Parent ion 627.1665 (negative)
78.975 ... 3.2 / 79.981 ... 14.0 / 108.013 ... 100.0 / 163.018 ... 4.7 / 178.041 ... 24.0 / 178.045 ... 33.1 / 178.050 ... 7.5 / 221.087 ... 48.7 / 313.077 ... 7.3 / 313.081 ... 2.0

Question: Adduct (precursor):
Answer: [2M-H]-
Question: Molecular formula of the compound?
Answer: C12H18N4O2S2
Question: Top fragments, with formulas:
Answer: 221.087 C10H13N4S-, 178.045 C8H8N3S-, 108.013 C2H6NO2S-, 79.981 H2NO2S-, 78.975 HNO2S-
Question: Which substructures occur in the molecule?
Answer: sulfonamide; thiophene; pyrimidine
Question: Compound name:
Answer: N-[2-({6-ethylthieno[2,3-d]pyrimidin-4-yl}amino)ethyl]ethane-1-sulfonamide
Question: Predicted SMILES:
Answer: CCc1cc2c(NCCNS(=O)(=O)CC)ncnc2s1
Question: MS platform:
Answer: Bruker timsTOF Pro 2
Question: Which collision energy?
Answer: 60 eV
Question: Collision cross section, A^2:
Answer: 233.7
